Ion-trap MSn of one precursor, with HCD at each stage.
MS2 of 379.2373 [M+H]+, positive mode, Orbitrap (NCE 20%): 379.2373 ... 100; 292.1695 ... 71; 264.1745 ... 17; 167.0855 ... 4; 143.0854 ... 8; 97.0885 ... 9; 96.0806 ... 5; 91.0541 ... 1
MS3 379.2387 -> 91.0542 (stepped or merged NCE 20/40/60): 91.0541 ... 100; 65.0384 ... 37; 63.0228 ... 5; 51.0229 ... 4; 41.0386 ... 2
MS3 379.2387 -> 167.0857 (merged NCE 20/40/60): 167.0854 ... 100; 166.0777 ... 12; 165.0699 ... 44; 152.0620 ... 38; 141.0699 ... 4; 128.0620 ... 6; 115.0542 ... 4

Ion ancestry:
C24H31N2O2+ -(C17H24N2O2)-> C7H7+
C24H31N2O2+ -(C11H20N2O2)-> C13H11+
{"formula": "C24H30N2O2", "class": "Benzenoids > Benzene and substituted derivatives > Diphenylmethanes", "name": "doxapram", "smiles": "C1(CCN2CCOCC2)CN(CC)C(=O)C1(c1ccccc1)c1ccccc1"}
